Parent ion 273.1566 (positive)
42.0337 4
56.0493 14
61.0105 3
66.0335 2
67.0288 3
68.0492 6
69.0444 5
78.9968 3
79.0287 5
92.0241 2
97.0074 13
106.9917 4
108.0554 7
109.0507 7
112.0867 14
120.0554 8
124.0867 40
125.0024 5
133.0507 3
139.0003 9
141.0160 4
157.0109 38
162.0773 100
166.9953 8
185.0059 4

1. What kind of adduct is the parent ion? [M+H]+
2. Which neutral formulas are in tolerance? C8H21FN4O5 (-1.0 ppm), C12H16N8 (-1.7 ppm), C14H19F3N2 (-2.6 ppm), C11H20N4O4 (+3.2 ppm), C9H22F2N4OS (+4.0 ppm)
3. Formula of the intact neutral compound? C12H16N8
4. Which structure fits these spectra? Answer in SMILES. Cc1cc(NCCc2nnc(C)n2C)n2ncnc2n1
5. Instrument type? Orbitrap ID-X
6. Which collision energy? NCE 60%
